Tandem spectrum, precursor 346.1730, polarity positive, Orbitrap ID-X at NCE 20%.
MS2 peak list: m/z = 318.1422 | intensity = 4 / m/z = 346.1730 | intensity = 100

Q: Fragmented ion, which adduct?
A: [M+Na]+
Q: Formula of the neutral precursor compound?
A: C16H25N3O4
Q: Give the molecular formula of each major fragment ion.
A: 318.1422 C14H21N3NaO4+
Q: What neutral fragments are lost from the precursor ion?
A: C2H4 (ethylene) to 318.1422
Q: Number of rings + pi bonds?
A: 6
Q: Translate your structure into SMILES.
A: CCOC(=O)C1CCN(C(=O)c2cn(CC)nc2OCC)CC1
